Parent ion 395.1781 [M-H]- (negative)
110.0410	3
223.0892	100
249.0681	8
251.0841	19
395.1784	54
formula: C23H25FN2O3
fragments: 251.0841 C12H12FN2O3-, 249.0681 C12H10FN2O3-, 223.0892 C11H12FN2O2-
groups: amide; benzene ring; morpholine; aryl fluoride
smiles: c1(NC(=O)C2(C)CCCc3ccccc32)ccc(C(=O)N2CCOCC2)c(F)c1
instrument: Bruker timsTOF Pro 2
collision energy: 40 eV
ccs: 204.3
